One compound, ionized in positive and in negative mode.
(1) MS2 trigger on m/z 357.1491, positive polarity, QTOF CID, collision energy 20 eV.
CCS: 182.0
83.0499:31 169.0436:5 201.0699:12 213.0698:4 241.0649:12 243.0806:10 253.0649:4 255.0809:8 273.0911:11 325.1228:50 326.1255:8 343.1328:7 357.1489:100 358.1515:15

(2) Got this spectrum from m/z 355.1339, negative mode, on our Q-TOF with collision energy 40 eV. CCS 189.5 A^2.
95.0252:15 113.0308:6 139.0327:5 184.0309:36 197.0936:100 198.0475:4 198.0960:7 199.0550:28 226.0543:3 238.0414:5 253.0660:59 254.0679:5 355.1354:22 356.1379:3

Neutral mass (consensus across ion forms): 356.1418 from 357.1491 as [M+H]+, 356.1412 from 355.1339 as [M-H]-
{"formula": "C16H24N2O5S", "fragments": "from the [M+H]+ precursor, 325.1228 C15H21N2O4S+; 273.0911 C11H17N2O4S+; 243.0806 C10H15N2O3S+; 241.0649 C10H13N2O3S+; 83.0499 C5H7O+", "smiles": "C1COCCC1OCCC(=O)Nc1nc(C(=O)OC)c(C(C)C)s1"}
